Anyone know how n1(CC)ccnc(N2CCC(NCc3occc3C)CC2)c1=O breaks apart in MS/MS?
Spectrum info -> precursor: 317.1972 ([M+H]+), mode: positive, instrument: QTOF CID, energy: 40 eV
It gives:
s > 30 %: m/z 95.0502
m 5–30 %: m/z 152.0830, 166.0984, 178.0983
w ≤ 5 %: m/z 206.1298
